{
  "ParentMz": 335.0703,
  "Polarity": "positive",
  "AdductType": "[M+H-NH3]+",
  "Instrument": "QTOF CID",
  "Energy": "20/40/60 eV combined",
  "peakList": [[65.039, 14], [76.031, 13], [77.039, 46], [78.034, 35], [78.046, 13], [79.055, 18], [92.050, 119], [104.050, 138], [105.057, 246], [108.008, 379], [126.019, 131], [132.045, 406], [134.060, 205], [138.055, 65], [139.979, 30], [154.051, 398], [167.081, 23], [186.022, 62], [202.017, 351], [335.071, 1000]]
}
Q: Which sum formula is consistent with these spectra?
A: C15H17N3O5S
Q: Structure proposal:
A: CCn1cc(S(=O)(=O)N(C)c2ccc(C(N)=O)cc2)cc1C(=O)O
